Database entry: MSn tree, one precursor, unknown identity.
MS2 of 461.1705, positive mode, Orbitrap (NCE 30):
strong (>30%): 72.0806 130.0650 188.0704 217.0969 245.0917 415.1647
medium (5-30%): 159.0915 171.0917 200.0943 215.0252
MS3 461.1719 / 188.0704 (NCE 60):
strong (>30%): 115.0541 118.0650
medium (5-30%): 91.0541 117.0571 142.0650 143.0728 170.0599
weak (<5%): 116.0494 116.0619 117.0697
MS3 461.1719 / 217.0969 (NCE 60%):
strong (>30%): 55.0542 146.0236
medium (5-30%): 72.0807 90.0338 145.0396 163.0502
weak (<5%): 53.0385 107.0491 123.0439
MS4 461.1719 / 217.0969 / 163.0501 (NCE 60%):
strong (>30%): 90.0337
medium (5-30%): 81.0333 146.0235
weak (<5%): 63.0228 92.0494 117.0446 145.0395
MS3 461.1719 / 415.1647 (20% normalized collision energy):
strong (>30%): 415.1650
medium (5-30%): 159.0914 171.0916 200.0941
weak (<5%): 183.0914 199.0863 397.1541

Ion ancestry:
C26H25N2O6+, minus C15H15NO4 gives C11H10NO2+
C26H25N2O6+, minus C14H12O4 gives C12H13N2O2+, minus C4H6 gives C8H7N2O2+
C26H25N2O6+, minus CH2O2 gives C25H23N2O4+
adduct	[M+H]+
formula	C26H24N2O6
class	Organic acids and derivatives / Carboxylic acids and derivatives
smiles	O=C(COc1ccc2c3c(c(=O)oc2c1)CCCC3)NC(Cc1c[nH]c2ccccc12)C(=O)O
